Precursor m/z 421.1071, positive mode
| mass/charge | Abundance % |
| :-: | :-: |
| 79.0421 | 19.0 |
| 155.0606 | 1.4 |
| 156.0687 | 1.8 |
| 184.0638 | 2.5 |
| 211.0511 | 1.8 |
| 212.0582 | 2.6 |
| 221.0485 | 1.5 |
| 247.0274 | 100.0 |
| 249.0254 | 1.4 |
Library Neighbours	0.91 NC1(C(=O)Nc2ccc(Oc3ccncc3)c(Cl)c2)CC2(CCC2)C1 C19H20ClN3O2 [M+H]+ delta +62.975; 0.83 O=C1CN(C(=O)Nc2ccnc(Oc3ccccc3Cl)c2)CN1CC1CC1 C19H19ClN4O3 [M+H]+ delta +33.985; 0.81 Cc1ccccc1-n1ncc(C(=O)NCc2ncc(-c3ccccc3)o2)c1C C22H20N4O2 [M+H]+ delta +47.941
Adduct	[M+H]+
Formula	C22H17ClN4O3
Smiles	Cn1nc(CC(=O)Nc2ccc(Oc3ccncc3)c(Cl)c2)c2ccccc2c1=O
Instrument	Bruker timsTOF Pro 2
Collision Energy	60 eV
Ccs	198.1
